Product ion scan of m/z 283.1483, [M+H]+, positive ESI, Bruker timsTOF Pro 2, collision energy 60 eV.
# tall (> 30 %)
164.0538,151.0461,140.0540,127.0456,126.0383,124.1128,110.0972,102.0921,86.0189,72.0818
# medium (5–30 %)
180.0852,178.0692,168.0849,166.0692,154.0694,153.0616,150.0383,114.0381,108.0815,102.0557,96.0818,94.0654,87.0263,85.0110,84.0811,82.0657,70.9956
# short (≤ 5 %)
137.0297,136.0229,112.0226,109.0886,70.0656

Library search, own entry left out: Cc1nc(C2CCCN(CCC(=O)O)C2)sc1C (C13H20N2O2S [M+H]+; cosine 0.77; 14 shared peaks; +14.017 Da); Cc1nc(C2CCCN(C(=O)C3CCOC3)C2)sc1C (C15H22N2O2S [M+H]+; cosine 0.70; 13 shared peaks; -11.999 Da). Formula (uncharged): C14H22N2O2S. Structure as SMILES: CCC(C(=O)O)N1CCCC(c2nc(C)c(C)s2)C1.
